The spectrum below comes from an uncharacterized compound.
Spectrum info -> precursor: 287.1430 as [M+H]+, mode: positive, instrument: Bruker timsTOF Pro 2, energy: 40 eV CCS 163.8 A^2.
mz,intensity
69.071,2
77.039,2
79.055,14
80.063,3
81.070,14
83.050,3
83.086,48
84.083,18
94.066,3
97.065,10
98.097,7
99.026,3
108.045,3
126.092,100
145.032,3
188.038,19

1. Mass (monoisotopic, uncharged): 286.1351
2. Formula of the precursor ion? C13H23N2O3S+
3. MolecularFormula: C13H22N2O3S
4. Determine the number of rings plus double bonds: 4
5. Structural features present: urea, piperidine, pyrrolidine
6. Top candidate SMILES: CC1CCN(C(=O)N2CC3CCS(=O)(=O)C3C2)CC1
